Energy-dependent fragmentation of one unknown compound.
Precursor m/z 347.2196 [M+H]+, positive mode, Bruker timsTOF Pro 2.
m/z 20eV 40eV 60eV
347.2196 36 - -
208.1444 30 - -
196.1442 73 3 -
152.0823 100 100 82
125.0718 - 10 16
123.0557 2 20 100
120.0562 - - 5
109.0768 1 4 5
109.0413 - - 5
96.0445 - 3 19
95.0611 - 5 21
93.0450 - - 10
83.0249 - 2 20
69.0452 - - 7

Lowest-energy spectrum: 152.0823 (C7H10N3O+) on top. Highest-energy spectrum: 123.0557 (C6H7N2O+) on top.
{"fragments": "208.1444 C11H18N3O+; 196.1442 C10H18N3O+; 152.0823 C7H10N3O+; 125.0718 C6H9N2O+; 123.0557 C6H7N2O+; 95.0611 C5H7N2+; 93.0450 C5H5N2+", "formula": "C17H26N6O2", "smiles": "CCN1CCOC(CNc2nc(C)cc(OC)n2)C1c1cnn(C)c1"}
